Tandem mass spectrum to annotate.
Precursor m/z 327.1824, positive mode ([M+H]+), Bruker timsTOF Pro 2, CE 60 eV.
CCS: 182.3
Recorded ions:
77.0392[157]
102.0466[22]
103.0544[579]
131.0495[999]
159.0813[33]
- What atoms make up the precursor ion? C18H23N4O2+
- Molecular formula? C18H22N4O2
- Deduced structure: Cn1ncnc1C1COCCN1C(=O)c1ccc(C2CCC2)cc1
- Compound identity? 4-(4-cyclobutylbenzoyl)-3-(1-methyl-1H-1,2,4-triazol-5-yl)morpholine
